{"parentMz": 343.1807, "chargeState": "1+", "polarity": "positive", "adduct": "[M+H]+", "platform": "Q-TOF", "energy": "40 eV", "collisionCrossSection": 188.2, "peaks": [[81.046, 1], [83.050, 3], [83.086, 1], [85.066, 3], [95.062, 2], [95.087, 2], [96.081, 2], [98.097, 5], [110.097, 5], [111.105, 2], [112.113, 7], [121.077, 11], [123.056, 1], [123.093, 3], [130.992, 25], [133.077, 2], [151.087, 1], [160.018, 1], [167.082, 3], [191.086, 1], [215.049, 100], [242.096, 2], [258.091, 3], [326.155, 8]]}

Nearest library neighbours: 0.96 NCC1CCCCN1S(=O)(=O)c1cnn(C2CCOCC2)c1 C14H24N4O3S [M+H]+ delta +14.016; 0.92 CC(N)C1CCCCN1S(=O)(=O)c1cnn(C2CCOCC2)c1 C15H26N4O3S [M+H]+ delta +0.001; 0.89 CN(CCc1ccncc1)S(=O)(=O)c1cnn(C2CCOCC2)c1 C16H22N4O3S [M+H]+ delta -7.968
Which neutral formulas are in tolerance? C15H26N4O3S (+2.5 ppm), C11H25F2N6O2P (-3.0 ppm), C12H28Cl2N6O (+9.5 ppm); 44 CHNOPSFCl formulas within 10 ppm
What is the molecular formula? C15H26N4O3S
Best-matching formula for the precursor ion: C15H27N4O3S+
Functional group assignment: primary amine, sulfonamide, piperidine, pyrazole
Annotation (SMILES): O1CCC(n2cc(S(=O)(=O)N3CCCC(C)C3CN)cn2)CC1
